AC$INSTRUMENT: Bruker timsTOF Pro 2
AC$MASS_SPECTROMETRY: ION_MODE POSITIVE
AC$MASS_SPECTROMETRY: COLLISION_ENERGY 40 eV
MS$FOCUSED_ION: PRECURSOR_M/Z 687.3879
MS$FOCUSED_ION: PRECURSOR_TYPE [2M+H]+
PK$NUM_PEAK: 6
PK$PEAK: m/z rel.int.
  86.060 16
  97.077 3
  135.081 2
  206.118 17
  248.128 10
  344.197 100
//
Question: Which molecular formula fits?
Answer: C19H25N3O3
Question: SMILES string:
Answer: COc1ccc(CC(=O)N2CCOCC2c2c(C)n[nH]c2C)c(C)c1
